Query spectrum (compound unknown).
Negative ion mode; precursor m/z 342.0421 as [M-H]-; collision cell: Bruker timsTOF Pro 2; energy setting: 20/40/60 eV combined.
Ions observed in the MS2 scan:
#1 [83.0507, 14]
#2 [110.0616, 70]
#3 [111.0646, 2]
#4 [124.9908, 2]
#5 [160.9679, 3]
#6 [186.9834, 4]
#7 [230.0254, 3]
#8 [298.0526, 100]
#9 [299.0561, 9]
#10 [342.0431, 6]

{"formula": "C14H15Cl2N3O3", "groups": "carboxylic acid; amide; pyridine; piperazine; aryl chloride", "smiles": "O=C(O)C1(C(=O)N2CCN(c3ncc(Cl)cc3Cl)CC2)CC1"}
